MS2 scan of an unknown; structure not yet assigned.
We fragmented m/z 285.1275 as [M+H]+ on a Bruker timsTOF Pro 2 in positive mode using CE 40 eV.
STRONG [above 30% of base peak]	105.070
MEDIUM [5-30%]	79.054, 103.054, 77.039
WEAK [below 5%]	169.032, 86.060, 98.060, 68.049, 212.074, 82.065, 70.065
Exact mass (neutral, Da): 284.1195
Molecular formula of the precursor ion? C13H21N2O3S+
Give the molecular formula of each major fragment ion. 169.032 C8H9O2S+, 105.070 C8H9+, 103.054 C8H7+, 86.060 C4H8NO+, 77.039 C6H5+
Fragment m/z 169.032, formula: C8H9O2S+
What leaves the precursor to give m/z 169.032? C5H12N2O
Any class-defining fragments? 77.039 = phenyl
Formula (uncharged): C13H20N2O3S
What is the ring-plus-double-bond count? 5
Detected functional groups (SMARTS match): primary amine, sulfonamide, benzene ring, morpholine
Translate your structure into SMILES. c1(S(=O)(=O)N2CCOC(CN)C2)ccc(C)cc1C
